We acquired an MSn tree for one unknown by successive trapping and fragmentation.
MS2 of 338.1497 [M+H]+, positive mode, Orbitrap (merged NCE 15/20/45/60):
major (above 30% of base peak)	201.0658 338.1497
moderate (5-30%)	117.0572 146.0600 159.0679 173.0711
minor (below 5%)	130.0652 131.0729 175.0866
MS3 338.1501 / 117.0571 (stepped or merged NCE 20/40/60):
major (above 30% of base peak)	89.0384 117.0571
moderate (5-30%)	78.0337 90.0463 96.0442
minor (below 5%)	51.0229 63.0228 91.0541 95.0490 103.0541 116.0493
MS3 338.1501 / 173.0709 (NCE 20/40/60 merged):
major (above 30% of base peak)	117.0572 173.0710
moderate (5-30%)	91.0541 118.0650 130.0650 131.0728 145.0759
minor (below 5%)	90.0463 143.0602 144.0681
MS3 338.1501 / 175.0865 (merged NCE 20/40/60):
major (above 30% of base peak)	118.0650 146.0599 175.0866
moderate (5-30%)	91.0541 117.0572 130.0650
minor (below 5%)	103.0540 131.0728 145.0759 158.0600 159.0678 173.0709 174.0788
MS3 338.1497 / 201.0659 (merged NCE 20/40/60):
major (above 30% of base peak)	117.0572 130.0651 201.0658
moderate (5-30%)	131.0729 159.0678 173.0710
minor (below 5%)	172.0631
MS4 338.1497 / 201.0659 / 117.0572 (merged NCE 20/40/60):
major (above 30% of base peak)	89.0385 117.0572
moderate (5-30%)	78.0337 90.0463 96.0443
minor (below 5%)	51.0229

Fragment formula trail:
C19H20N3O3+, minus C11H13N2O3 gives C8H7N+
C19H20N3O3+, minus C9H11NO2 gives C10H9N2O+
C19H20N3O3+, minus C9H9NO2 gives C10H11N2O+
C19H20N3O3+, minus C8H11NO gives C11H9N2O2+, minus C3H2NO2 gives C8H7N+
Neutral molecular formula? C19H19N3O3. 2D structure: c1cc(OCC)ccc1NC(=O)NCc1ccnc(-c2ccco2)c1.
